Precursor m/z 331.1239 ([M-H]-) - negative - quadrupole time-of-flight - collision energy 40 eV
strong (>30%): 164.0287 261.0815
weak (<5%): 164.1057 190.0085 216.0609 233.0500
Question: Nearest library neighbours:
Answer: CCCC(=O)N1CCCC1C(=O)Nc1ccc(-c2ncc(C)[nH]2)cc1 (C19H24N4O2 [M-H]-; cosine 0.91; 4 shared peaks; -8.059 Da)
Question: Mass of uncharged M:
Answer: 332.1307
Question: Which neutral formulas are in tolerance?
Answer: C16H20N4O2S (+1.4 ppm), C13H19ClF2N6 (-4.8 ppm), C15H24O6S (+5.5 ppm), C8H25ClN8S2 (-6.1 ppm); 63 CHNOPSFCl formulas within 10 ppm
Question: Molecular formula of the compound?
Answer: C16H20N4O2S
Question: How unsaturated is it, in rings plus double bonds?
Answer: 9
Question: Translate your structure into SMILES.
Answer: C1CC(C(=O)Nc2cc(-c3cccs3)n[nH]2)N(C(=O)CCC)C1
